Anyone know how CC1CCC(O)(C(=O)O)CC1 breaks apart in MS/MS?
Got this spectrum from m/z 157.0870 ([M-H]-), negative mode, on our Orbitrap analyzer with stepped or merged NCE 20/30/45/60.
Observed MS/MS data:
mz,intensity
157.0867,999
111.0813,334
109.0656,211
69.0341,42
